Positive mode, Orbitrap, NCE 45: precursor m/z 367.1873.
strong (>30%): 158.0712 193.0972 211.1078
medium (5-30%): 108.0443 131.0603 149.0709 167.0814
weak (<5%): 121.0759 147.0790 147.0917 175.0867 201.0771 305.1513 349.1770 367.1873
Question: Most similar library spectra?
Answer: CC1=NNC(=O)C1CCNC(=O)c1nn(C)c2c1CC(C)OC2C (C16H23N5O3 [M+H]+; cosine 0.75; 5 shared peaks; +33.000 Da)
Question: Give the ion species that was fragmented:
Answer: [M+H]+
Question: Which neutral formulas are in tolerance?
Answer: C19H22N6O2 (-1.1 ppm), C13H27ClN6O4 (+4.9 ppm), C19H24F6 (+4.9 ppm); 35 CHNOPSFCl formulas within 5 ppm
Question: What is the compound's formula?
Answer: C19H22N6O2
Question: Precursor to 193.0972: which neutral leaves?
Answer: C9H10N4
Question: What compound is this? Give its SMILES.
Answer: CC1Cc2c(C(=O)NCc3cccnc3-n3ccnc3)nn(C)c2C(C)O1
